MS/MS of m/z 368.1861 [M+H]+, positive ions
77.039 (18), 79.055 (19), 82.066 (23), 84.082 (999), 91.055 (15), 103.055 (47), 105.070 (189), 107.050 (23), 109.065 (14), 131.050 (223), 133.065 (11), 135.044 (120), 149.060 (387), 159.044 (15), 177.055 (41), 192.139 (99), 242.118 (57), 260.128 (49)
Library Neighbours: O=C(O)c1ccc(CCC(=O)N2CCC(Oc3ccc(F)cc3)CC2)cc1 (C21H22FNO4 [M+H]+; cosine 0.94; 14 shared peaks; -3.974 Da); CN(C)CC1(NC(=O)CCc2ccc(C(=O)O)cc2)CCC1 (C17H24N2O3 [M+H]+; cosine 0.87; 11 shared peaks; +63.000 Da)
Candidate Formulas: C22H25NO4 (+1.3 ppm), C20H22FN5O (-5.5 ppm), C14H30ClN5O2S (-5.6 ppm), C9H25ClF3N9O (-9.4 ppm); 53 CHNOPSFCl formulas within 10 ppm
Formula: C22H25NO4
Fragments: 149.060 C9H9O2+, 131.050 C9H7O+, 84.082 C5H10N+
Smiles: Cc1ccc(OC2CCN(C(=O)CCc3ccc(C(=O)O)cc3)CC2)cc1
Instrument: Bruker timsTOF Pro 2
Collision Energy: 40 eV
Ccs: 196.9
